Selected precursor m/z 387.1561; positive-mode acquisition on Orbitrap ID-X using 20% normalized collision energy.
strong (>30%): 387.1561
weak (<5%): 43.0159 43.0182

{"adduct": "[M+H]+", "neutral_mass": "386.1491", "candidate_formulas": "C21H18N6O2 (-0.8 ppm), C16H29F2O4PS (-1.0 ppm), C18H24F6S (-3.8 ppm), C17H27Cl2F3N2 (-3.9 ppm), C16H26F3O5P (+4.7 ppm); 60 CHNOPSFCl formulas within 5 ppm", "formula": "C21H18N6O2", "groups": "methoxy; benzene ring; pyrazole; pyrimidine", "smiles": "COc1ccc(-c2nc3c4cnn(-c5ccccc5C)c4ncn3n2)cc1OC"}
